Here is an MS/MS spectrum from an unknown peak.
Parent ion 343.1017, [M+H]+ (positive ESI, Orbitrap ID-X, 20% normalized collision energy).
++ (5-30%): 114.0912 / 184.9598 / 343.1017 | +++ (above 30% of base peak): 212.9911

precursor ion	C15H24BrN2O2+
fragments	212.9911 C9H10BrO+; 184.9598 C7H6BrO+; 114.0912 C6H12NO+
formula	C15H23BrN2O2
groups	secondary amine, tertiary amine, benzene ring, morpholine, aryl bromide
smiles	c1(Br)cc(CNCCN2CCOCC2)ccc1OCC
